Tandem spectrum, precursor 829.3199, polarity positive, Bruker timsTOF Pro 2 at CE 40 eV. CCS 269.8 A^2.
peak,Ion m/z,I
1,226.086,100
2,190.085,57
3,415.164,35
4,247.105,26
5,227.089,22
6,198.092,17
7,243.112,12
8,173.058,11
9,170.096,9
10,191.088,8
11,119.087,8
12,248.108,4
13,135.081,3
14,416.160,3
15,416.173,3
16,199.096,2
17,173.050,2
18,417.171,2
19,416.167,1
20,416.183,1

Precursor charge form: [2M+H]+
Based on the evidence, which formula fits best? C23H21F3N2O2
Q: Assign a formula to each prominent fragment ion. 247.105 C11H14F3N2O+; 243.112 C14H15N2O2+; 226.086 C14H12NO2+
Can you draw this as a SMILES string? CC(NC(=O)CNC(=O)Cc1cccc2ccccc12)c1cccc(C(F)(F)F)c1
